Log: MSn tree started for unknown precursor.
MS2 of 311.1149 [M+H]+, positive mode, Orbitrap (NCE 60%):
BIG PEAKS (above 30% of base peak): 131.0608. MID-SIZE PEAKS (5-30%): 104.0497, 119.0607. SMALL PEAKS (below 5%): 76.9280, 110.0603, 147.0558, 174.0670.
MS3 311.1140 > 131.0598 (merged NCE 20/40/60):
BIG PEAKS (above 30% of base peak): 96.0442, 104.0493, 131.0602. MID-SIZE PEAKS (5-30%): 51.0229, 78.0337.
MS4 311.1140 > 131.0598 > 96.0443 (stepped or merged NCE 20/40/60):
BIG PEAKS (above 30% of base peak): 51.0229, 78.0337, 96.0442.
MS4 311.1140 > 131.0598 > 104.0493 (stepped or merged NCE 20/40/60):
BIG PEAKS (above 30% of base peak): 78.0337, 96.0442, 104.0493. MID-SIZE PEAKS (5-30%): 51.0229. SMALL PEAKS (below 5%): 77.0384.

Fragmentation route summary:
C16H15N4O3+ -(C8H8N2O3)-> C8H7N2+ -(CHN)-> C7H6N+
{"formula": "C16H14N4O3", "smiles": "O=C(NCc1cnn2ccccc12)Nc1ccc2c(c1)OCO2"}
